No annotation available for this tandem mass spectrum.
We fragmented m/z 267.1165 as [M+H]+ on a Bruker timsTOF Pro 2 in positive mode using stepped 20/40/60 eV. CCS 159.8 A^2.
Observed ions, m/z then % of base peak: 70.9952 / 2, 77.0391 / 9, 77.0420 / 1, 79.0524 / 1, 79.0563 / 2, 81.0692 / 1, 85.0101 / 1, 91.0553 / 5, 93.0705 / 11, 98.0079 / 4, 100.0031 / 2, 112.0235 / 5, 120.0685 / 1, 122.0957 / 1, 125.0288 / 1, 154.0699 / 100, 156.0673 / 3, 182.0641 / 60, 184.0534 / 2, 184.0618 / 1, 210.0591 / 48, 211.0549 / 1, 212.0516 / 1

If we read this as [M+H]+, the neutral should be 267.1165 - 1.0073 = 266.1092 Da.
A 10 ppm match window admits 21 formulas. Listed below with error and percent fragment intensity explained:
C13H18N2O2S +1.2 ppm, 95%
C8H19ClN6S +4.4 ppm, 66%
C10H16F2N2O4 +5.3 ppm, 87%
C13H15FN2O3 +9.6 ppm, 55%
Discriminating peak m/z 112.0235: C13H18N2O2S explains as C5H6NS+; C10H16F2N2O4 has no candidate.
The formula C13H18N2O2S best accounts for the observed fragments, at +1.2 ppm and RDBE 6.
Annotated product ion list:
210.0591 C10H12NO2S+, loss of C3H7N
182.0641 C9H12NOS+, loss of C4H7NO
154.0699 C8H12NS+, loss of C5H7NO2
112.0235 C5H6NS+, loss of C8H13NO2
98.0079 C4H4NS+, loss of C9H15NO2
Observed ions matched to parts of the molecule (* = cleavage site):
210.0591 *C(=O)Cn1c2c(sc1=O)CCCCC2
182.0641 *Cn1c2c(sc1=O)CCCCC2
All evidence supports C13H18N2O2S with the connectivity C1CCCCc2c1sc(=O)n2CC(=O)NC1CC1.
